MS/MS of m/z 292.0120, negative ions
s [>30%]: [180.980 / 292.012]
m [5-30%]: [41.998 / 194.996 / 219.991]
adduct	[M-H]-
formula	C12H8ClN3O4
fragments	219.991 C9H3ClN3O2-; 194.996 C8H4ClN2O2-; 180.980 C7H2ClN2O2-; 41.998 CNO-
groups	imide; pyridine; aryl chloride
smiles	O=C1CCC(N2C(=O)c3ccnc(Cl)c3C2=O)C(=O)N1
instrument	Orbitrap ID-X
collision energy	NCE 20
